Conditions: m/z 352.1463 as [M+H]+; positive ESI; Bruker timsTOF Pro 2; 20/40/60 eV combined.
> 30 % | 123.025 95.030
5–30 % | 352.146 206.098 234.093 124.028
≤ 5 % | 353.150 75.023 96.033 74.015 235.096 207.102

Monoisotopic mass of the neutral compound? 351.1383. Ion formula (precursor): C20H19FN3O2+. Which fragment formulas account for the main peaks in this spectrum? 234.093 C13H13FNO2+; 206.098 C12H13FNO+; 123.025 C7H4FO+; 95.030 C6H4F+; 75.023 C6H3+. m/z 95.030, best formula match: C6H4F+. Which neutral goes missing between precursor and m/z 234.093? C7H6N2. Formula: C20H18FN3O2. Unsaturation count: 13. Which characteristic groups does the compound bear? amide; nitrile; benzene ring; piperidine; aryl fluoride. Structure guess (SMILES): C(#N)c1ccc(NC(=O)C2CCN(C(=O)c3ccc(F)cc3)CC2)cc1.
